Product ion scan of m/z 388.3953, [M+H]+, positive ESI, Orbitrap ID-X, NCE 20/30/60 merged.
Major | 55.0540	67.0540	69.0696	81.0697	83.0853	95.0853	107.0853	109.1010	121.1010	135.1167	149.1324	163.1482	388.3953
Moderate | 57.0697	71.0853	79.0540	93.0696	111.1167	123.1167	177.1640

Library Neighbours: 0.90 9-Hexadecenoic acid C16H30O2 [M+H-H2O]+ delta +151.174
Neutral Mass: 387.3865
Formula: C27H49N
Fragments: 109.1010 C8H13+, 107.0853 C8H11+, 95.0853 C7H11+, 83.0853 C6H11+, 81.0697 C6H9+, 69.0696 C5H9+, 67.0540 C5H7+, 55.0540 C4H7+
Smiles: CC(C)CCCC(C)C1CCC2C3CCC4CC(N)CCC4(C)C3CCC12C
